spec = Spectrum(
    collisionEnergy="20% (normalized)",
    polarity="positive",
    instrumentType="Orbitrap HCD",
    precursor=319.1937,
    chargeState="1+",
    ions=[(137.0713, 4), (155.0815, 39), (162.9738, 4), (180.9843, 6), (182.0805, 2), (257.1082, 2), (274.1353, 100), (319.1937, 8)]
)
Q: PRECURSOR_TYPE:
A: [M+H]+
Q: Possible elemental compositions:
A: C16H30O4S (-0.2 ppm), C15H28FN2O2P (-2.6 ppm), C17H23FN4O (+2.6 ppm); 10 CHNOPSFCl formulas within 5 ppm
Q: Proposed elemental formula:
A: C17H23FN4O
Q: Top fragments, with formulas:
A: 274.1353 C15H17FN3O+, 137.0713 C7H9N2O+
Q: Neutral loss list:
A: C2H7N (dimethylamine or ethylamine) to 274.1353
Q: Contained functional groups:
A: amide, tertiary amine, benzene ring, pyrazole, aryl fluoride
Q: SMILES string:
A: CCCc1cc(C(=O)NCC(c2cccc(F)c2)N(C)C)n[nH]1
